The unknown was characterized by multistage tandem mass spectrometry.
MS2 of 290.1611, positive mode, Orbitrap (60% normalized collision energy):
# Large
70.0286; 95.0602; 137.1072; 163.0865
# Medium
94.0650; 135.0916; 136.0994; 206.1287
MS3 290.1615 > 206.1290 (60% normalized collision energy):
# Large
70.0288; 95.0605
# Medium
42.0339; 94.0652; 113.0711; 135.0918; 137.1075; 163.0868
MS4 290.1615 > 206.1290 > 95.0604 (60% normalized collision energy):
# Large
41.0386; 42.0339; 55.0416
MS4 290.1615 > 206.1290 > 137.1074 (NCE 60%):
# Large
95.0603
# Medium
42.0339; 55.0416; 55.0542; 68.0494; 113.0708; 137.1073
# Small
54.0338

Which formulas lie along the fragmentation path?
C14H20N5O2+ -(C3H4N2O)-> C11H16N3O+ -(C6H9NO)-> C5H7N2+
C14H20N5O2+ -(C3H4N2O)-> C11H16N3O+ -(C3H3NO)-> C8H13N2+
adduct: [M+H]+
formula: C14H19N5O2
smiles: c1(C(C)NC(=O)c2c3c(nn2C)CCCC3)nc(C)no1
